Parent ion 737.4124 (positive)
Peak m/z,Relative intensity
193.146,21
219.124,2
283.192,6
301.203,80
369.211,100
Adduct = [2M+H]+
Formula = C18H26F2N4O2
Precursor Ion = C36H53F4N8O4+
Smiles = O=C(C1CCC(OC(F)F)CC1)N1CCC(c2nncn2C2CC2)CC1
Instrument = Bruker timsTOF Pro 2
Collision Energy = stepped 20/40/60 eV
Ccs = 268.9
